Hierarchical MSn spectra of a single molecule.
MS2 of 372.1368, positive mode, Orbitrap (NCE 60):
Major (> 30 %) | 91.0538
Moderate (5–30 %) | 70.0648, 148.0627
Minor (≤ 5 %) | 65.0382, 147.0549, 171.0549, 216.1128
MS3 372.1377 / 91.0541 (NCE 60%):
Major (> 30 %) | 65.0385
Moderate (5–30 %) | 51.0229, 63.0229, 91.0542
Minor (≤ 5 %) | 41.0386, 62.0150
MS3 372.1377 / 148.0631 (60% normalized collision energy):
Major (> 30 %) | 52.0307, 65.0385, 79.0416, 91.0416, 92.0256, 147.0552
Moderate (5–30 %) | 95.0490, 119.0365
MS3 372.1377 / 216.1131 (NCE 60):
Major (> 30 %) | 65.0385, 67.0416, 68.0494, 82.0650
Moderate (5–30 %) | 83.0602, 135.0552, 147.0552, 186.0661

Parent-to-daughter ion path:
C19H22N3O3S+, minus C12H15N3O3S gives C7H7+
C19H22N3O3S+, minus C11H14NO2S gives C8H8N2O+
C19H22N3O3S+, minus C7H8O2S gives C12H14N3O+
1. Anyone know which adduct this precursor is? [M+H]+
2. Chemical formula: C19H21N3O3S
3. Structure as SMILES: CN(C1CCN(c2nc3ccccc3o2)C1)S(=O)(=O)Cc1ccccc1
